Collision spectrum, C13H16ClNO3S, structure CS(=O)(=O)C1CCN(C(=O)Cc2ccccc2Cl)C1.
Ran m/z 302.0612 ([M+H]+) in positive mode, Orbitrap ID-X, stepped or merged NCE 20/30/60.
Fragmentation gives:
302.0615 : 0.433 <C13H17ClNO3S+>
150.0582 : 1.000 <C5H12NO2S+>
125.0151 : 0.802 <C7H6Cl+>
71.0727 : 0.066 <C4H9N+>
70.0648 : 0.266 <C4H8N+>
62.0182 : 0.276 <C2H6S+>
46.9948 : 0.050 <CH3S+>
